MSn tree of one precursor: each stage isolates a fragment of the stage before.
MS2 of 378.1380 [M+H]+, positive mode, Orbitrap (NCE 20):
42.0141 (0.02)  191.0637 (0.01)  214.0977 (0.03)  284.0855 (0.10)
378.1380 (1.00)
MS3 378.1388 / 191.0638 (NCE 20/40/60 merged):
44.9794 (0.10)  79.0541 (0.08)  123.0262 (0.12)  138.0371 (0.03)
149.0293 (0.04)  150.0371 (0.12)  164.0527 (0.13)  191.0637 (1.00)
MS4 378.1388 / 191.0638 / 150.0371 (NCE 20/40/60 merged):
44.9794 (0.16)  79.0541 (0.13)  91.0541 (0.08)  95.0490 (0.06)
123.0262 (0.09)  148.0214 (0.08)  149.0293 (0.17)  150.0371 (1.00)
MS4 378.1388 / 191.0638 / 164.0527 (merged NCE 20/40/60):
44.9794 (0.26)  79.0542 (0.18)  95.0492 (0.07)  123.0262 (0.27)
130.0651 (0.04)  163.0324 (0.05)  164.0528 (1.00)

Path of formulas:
C20H20N5OS+, minus C10H9N3O gives C10H11N2S+, minus C2H3N gives C8H8NS+
C20H20N5OS+, minus C10H9N3O gives C10H11N2S+, minus CHN gives C9H10NS+
{"formula": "C20H19N5OS", "smiles": "Cc1cccc2sc(N3CCN(c4cc(=O)n5ccccc5n4)CC3)nc12"}
